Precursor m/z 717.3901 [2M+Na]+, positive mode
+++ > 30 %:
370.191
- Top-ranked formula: C19H26FN3O2
- Double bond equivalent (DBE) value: 8
- Instrument: Bruker timsTOF Pro 2
- Which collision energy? 20/40/60 eV combined
- CCS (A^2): 265.3
